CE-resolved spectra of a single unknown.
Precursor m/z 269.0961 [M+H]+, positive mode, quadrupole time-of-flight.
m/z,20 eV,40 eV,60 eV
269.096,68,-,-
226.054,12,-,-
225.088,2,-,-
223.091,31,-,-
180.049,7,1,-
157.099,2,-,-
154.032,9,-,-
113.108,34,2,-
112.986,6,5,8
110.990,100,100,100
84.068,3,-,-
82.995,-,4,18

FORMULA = C12H16N2O3S
SMILES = CC(C(=O)O)N1CCN(C(=O)c2cccs2)CC1
